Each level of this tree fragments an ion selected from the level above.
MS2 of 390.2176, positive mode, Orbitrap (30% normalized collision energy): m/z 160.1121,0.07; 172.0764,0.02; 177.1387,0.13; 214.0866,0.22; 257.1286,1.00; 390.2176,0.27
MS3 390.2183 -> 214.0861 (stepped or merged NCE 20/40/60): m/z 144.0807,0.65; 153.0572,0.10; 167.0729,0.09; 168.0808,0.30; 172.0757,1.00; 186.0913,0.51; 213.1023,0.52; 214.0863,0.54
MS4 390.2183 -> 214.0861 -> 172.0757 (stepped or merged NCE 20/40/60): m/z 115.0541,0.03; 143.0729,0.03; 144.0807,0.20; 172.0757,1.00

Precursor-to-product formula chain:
C24H28N3O2+ -(C11H16N2)-> C13H12NO2+ -(C2H2O)-> C11H10NO+
Precursor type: [M+H]+. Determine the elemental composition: C24H27N3O2. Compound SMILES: O=C(CCc1cc2ccc(C)cc2[nH]c1=O)NCCN1CCc2ccccc2C1. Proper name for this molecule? 3-(2-HYDROXY-7-METHYLQUINOLIN-3-YL)-N-[2-(1,2,3,4-TETRAHYDROISOQUINOLIN-2-YL)ETHYL]PROPANAMIDE.
